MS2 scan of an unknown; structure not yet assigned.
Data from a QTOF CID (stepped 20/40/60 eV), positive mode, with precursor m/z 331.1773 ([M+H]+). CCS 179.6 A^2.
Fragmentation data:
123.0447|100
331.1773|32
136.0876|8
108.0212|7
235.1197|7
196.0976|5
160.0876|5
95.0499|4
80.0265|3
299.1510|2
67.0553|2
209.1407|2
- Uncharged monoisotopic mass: 330.1692
- State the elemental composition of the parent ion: C17H23N4O3+
- Annotate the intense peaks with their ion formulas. 235.1197 C11H15N4O2+; 196.0976 C10H14NO3+; 160.0876 C9H10N3+; 136.0876 C7H10N3+; 123.0447 C7H7O2+; 95.0499 C6H7O+
- What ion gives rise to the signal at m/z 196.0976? C10H14NO3+
- If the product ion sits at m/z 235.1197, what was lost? C6H8O
- Molecular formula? C17H22N4O3
- In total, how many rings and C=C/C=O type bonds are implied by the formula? 9
- Functional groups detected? amide, methoxy, pyrrolidine, furan
- Compound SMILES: O=C(c1ccoc1CC)N1CC(OC)CC1c1nc(C2CC2)n[nH]1
- Which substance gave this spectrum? 3-cyclopropyl-5-[(2S,4R)-1-(2-ethylfuran-3-carbonyl)-4-methoxypyrrolidin-2-yl]-1H-1,2,4-triazole
